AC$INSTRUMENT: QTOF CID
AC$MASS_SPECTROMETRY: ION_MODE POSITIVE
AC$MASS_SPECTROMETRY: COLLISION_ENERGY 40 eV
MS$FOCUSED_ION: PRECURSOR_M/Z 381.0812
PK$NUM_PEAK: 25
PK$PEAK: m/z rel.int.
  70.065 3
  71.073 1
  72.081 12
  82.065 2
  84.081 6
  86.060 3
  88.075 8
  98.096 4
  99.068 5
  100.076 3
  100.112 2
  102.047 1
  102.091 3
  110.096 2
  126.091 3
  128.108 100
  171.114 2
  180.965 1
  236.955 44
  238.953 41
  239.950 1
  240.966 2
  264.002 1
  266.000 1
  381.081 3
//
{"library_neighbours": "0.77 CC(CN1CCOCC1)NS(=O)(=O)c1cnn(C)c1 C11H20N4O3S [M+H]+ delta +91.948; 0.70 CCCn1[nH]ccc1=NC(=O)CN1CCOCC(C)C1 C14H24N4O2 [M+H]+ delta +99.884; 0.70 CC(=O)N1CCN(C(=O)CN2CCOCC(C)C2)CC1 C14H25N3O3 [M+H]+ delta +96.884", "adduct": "[M+H]+", "formula": "C17H21BrN2O3", "fragments": "236.955 C10H6BrO2+; 128.108 C7H14NO+; 88.075 C4H10NO+; 84.081 C5H10N+; 72.081 C4H10N+", "smiles": "c1cc(Br)cc2c(C)c(C(=O)NC(C)C3CN(C)CCO3)oc12", "name": "5-bromo-3-methyl-N-[1-(4-methylmorpholin-2-yl)ethyl]-1-benzofuran-2-carboxamide"}
